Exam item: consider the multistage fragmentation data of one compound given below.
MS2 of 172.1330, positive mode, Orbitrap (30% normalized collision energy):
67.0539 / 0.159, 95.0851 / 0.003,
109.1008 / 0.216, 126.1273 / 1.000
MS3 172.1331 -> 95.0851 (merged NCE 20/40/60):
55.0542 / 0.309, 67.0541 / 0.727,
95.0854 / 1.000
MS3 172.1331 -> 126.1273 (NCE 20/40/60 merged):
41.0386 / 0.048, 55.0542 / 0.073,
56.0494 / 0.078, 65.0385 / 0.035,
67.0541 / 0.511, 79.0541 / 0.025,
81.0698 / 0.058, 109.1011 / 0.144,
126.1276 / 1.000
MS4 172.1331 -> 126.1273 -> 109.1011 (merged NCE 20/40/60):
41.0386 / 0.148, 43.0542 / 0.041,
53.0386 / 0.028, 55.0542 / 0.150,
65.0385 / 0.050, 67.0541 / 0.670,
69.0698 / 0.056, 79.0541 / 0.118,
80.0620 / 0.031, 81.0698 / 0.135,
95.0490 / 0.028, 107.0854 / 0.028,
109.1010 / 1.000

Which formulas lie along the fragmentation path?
C9H18NO2+ -(C2H7NO2)-> C7H11+
C9H18NO2+ -(CH2O2)-> C8H16N+ -(H3N)-> C8H13+
Name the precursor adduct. [M+H]+
Formula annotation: C9H17NO2
What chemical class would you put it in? Organic acids and derivatives > Carboxylic acids and derivatives
Name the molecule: 1-Amino-4-ethylcyclohexanecarboxylic acid
Suggested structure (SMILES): CCC1CCC(N)(C(=O)O)CC1
